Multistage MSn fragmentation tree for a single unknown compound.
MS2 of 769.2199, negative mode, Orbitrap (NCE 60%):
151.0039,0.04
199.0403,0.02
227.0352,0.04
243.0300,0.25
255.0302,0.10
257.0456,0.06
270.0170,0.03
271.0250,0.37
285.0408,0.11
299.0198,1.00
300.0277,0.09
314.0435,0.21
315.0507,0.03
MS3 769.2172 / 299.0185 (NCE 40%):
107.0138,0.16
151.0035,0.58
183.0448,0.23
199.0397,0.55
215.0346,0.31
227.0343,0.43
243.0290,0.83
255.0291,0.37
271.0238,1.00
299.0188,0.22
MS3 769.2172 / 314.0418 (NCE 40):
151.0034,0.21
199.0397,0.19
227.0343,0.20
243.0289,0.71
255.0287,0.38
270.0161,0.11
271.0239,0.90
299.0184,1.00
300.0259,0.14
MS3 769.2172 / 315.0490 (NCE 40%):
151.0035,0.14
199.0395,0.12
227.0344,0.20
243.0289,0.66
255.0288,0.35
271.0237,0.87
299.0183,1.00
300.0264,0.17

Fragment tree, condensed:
C34H41O20-, minus C19H34O13 gives C15H7O7-
C34H41O20-, minus C18H31O13 gives C16H10O7-
C34H41O20-, minus C18H30O13 gives C16H11O7-
Which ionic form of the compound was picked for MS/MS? [M-H]-. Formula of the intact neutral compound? C34H42O20. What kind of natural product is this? Shikimates and Phenylpropanoids / Flavonoids. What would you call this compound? Typhaneoside. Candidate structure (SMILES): COc1cc(-c2oc3cc(O)cc(O)c3c(=O)c2OC2OC(COC3OC(C)C(O)C(O)C3O)C(O)C(O)C2OC2OC(C)C(O)C(O)C2O)ccc1O.
